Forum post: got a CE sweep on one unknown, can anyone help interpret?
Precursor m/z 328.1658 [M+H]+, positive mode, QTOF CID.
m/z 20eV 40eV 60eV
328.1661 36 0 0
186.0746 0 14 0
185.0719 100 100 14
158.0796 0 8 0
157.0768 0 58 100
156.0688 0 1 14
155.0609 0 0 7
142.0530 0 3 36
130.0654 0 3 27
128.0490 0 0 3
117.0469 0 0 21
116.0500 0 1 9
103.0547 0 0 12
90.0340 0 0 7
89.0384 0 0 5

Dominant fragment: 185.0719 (C11H9N2O+) at low energy, 157.0768 (C10H9N2+) at high energy.
FRAGMENTS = 185.0719 C11H9N2O+, 157.0768 C10H9N2+, 156.0688 C10H8N2+, 142.0530 C9H6N2+
FORMULA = C18H21N3O3
SMILES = c1cc(C(=O)N2CCC(C(=O)OC)CC2)cc2nc(C)c(C)nc12
